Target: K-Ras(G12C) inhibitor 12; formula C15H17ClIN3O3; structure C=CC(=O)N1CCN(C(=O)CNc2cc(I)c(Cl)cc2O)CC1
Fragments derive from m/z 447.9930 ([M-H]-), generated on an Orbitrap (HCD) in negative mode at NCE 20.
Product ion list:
126.905;49% "I-"|179.985;24% "C8H3ClNO2-"|266.895;4% "C6H3ClINO-"|279.902;9% "C7H4ClINO-"|307.896;69% "C8H4ClINO2-"|
447.991;100% "C15H16ClIN3O3-"
